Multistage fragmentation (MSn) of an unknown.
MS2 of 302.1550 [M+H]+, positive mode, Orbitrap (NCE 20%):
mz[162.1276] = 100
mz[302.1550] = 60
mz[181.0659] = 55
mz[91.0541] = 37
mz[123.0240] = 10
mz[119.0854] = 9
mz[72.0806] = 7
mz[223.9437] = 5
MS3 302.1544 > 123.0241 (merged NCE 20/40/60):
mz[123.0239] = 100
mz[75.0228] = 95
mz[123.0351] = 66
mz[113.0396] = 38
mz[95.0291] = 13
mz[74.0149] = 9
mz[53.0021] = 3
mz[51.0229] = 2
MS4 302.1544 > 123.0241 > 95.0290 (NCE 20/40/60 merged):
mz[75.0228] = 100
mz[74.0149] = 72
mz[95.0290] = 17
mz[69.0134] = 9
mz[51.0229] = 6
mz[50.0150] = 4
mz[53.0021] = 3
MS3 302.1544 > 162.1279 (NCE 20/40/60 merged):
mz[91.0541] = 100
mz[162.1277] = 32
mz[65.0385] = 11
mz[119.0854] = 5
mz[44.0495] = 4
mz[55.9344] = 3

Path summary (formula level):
C18H21FNO2+ -(C11H17NO)-> C7H4FO+ -(CO)-> C6H4F+
C18H21FNO2+ -(C7H5FO2)-> C11H16N+
- Provide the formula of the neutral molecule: C18H20FNO2
- What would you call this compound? 1-[benzyl(methyl)amino]propan-2-yl 4-fluorobenzoate
- Translate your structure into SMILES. CC(CN(C)Cc1ccccc1)OC(=O)c1ccc(F)cc1
